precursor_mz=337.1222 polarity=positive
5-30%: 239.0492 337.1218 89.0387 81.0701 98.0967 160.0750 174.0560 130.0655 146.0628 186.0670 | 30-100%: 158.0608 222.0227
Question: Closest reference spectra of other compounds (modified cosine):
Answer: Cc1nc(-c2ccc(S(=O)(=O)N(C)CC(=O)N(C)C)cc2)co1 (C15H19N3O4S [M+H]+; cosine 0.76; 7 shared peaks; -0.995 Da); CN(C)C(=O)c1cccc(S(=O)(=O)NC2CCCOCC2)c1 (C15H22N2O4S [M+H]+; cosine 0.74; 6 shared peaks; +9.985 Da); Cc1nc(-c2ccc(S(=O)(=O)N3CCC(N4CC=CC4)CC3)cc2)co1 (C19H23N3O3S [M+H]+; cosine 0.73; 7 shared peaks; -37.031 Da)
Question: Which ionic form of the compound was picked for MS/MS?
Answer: [M+H]+
Question: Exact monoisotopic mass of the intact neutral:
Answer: 336.1144
Question: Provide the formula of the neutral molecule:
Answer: C16H20N2O4S
Question: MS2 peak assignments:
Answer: 239.0492 C10H11N2O3S+; 222.0227 C10H8NO3S+; 158.0608 C10H8NO+
Question: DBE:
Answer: 8
Question: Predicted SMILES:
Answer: Cc1nc(-c2ccc(S(=O)(=O)NCC3CCCCO3)cc2)co1
Question: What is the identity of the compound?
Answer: 4-(2-methyl-1,3-oxazol-4-yl)-N-[(oxan-2-yl)methyl]benzene-1-sulfonamide
Question: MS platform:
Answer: Bruker timsTOF Pro 2
Question: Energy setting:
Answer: stepped 20/40/60 eV
Question: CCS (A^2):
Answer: 192.2
